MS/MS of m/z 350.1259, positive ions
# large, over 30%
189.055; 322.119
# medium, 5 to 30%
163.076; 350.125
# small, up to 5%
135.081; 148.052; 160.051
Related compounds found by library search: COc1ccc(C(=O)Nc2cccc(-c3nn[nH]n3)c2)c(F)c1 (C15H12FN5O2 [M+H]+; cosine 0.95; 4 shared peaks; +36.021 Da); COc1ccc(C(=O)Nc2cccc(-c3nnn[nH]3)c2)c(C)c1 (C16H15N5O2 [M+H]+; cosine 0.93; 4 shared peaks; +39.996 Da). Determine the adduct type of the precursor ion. [M+H]+. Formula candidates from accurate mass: C18H15N5O3 (+3.2 ppm), C14H19F3N3O2P (+5.5 ppm), C12H16N9O2P (+6.2 ppm), C10H22F2N3O6P (-8.0 ppm), C12H26Cl2FN3OS (+8.2 ppm); 77 CHNOPSFCl formulas within 10 ppm. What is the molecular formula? C18H15N5O3. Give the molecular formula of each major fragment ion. 189.055 C11H9O3+; 163.076 C10H11O2+. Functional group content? amide, methoxy, benzene ring, furan. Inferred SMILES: COc1ccc2oc(C)c(C(=O)Nc3cccc(-c4nnn[nH]4)c3)c2c1. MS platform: Bruker timsTOF Pro 2. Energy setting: 20 eV. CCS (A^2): 188.5.
